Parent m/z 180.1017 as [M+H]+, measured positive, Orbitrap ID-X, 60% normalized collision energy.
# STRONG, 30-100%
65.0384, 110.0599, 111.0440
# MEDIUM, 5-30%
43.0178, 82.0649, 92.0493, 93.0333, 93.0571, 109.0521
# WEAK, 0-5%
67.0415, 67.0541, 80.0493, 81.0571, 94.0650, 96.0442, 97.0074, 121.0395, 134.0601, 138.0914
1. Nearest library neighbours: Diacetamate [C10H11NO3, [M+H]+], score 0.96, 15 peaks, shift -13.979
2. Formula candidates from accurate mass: C10H13NO2 (-1.1 ppm), C5H14ClN5 (+3.6 ppm)
3. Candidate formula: C10H13NO2
4. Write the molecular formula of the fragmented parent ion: C10H14NO2+
5. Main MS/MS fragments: 110.0599 C6H8NO+, 65.0384 C5H5+, 43.0178 C2H3O+
6. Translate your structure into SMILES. CCOc1ccc(NC(C)=O)cc1
7. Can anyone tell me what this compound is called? phenacetin
